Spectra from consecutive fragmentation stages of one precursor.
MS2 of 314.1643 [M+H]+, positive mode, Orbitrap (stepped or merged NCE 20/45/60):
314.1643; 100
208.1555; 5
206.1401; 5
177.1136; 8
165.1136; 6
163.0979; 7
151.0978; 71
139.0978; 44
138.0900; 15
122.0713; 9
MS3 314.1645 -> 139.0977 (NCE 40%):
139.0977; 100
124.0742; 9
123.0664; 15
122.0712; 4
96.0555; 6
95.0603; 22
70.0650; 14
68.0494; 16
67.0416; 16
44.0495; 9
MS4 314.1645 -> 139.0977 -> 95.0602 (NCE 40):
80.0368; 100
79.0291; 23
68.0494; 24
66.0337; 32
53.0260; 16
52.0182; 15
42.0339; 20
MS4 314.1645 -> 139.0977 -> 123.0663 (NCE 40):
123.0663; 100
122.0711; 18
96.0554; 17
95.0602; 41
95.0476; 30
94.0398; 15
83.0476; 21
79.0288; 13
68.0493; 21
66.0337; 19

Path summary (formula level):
C13H24N5O2S+ -(C7H13NO2S)-> C6H11N4+ -(CH4N2)-> C5H7N2+
C13H24N5O2S+ -(C7H13NO2S)-> C6H11N4+ -(CH4)-> C5H7N4+
Give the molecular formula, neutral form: C13H23N5O2S
Tentative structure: CCCS(=O)(=O)N1CCN(c2cc(N(C)C)cnn2)CC1
